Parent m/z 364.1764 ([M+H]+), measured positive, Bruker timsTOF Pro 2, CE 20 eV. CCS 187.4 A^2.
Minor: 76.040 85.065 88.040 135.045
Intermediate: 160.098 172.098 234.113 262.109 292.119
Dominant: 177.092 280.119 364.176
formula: C19H25NO6
fragments: 292.119 C15H18NO5+; 280.119 C14H18NO5+; 234.113 C13H16NO3+; 177.092 C11H13O2+; 160.098 C7H14NO3+
rdbe: 8
smiles: CC1(C)Cc2cccc(OCC(=O)N(CC(=O)O)C3CCOCC3)c2O1
